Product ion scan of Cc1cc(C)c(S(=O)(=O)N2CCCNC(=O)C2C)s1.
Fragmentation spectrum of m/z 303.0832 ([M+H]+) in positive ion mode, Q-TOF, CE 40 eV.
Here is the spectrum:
<mzs>71.0610 77.0388 78.0340 78.0467 84.0818 85.0099 85.0766 99.0268 99.0924 111.0266 120.0112 127.0220 127.0871 135.0244 163.0542 174.9893</mzs>
<intensities>3 9 2 6 4 3 8 28 9 57 5 74 2 5 24 100</intensities>
<annotation>"C3H7N2+" "" "C5H4N+" "" "C5H10N+" "" "C4H9N2+" "C5H7S+" "C5H11N2+" "C6H7S+" "C3H6NO2S+" "" "C6H11N2O+" "" "C5H11N2O2S+" "C6H7O2S2+"</annotation>
